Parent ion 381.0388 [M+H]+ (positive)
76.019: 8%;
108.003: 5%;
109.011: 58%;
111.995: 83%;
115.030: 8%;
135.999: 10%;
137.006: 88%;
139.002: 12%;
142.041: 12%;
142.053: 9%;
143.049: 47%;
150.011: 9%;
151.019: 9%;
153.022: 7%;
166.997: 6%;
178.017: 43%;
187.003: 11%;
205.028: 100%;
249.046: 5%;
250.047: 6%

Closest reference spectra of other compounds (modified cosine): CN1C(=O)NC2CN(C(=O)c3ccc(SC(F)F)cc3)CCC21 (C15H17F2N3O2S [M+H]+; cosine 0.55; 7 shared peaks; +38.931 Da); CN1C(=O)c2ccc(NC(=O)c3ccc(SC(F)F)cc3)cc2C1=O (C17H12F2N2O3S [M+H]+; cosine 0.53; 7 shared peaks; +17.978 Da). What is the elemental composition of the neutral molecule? C16H11ClF2N4OS. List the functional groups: amide, thioether, benzene ring, pyridine, pyrazole, aryl chloride. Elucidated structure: O=C(Nc1ccn(-c2ncccc2Cl)n1)c1ccccc1SC(F)F. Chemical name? N-[1-(3-chloropyridin-2-yl)-1H-pyrazol-3-yl]-2-[(difluoromethyl)sulfanyl]benzamide. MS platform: Bruker timsTOF Pro 2. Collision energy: 60 eV. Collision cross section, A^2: 179.5.
